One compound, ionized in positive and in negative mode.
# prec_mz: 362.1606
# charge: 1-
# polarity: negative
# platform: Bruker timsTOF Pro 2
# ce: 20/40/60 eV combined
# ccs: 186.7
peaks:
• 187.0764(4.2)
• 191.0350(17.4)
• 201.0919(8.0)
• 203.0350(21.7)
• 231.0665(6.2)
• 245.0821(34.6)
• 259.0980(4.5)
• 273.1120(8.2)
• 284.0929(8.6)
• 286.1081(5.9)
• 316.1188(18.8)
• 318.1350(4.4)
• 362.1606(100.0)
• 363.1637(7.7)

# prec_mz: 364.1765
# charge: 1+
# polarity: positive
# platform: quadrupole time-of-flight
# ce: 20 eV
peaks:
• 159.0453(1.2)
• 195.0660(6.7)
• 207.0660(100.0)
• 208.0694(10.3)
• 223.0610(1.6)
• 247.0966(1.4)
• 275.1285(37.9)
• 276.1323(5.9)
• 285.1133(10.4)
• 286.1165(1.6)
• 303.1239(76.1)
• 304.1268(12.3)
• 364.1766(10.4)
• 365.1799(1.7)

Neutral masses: 363.1679 from 362.1606 as [M-H]-; 363.1692 from 364.1765 as [M+H]+.
{"formula": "C19H25NO6", "fragments": "from the [M+H]+ precursor, 303.1239 C17H19O5+, 285.1133 C17H17O4+, 275.1285 C16H19O4+, 207.0660 C11H11O4+, 195.0660 C10H11O4+", "smiles": "CCONC(=O)CCC(C)=CCc1c(O)c2c(c(C)c1OC)COC2=O"}
